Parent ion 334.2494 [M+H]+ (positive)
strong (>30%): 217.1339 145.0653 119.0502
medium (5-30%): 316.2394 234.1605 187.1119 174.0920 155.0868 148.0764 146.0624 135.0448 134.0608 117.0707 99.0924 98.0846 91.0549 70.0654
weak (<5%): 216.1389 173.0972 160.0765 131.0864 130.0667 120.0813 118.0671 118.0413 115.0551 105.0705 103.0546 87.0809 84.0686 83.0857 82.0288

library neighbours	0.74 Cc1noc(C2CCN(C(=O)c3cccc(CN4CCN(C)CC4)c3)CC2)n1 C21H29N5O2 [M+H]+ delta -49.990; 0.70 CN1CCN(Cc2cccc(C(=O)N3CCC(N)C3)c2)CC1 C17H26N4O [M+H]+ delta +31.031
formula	C19H31N3O2
diagnostic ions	91.0549 = benzyl/tropylium
smiles	CC(C)C(C)(O)CNC(=O)c1cccc(CN2CCN(C)CC2)c1
instrument	Bruker timsTOF Pro 2
collision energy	40 eV
ccs	193.8
